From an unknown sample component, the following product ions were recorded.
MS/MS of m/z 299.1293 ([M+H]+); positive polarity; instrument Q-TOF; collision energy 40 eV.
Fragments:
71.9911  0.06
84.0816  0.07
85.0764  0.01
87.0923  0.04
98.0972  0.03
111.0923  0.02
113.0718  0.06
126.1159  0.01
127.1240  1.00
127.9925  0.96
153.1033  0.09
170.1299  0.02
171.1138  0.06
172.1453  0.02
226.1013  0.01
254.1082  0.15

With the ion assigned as [M+H]+, the free molecule has mass 299.1293 - 1.0073 = 298.1220.
Of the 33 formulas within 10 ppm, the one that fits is C11H18N6O2S (+2.8 ppm, RDBE 6).
Fragment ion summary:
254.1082 C10H16N5OS+, loss of formamide (or NH3 + CO) (CH3NO)
153.1033 C8H13N2O+, loss of C3H6N4OS
127.9925 C3H2N3OS+, loss of C8H17N3O
127.1240 C7H15N2+, loss of C4H4N4O2S
113.0718 C5H9N2O+, loss of C6H10N4OS
87.0923 C4H11N2+, loss of C7H8N4O2S
84.0816 C5H10N+, loss of C6H9N5O2S
The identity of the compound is CC(C)(C(N)=O)N1CCN(C(=O)Nc2cnns2)CC1, formula C11H18N6O2S.
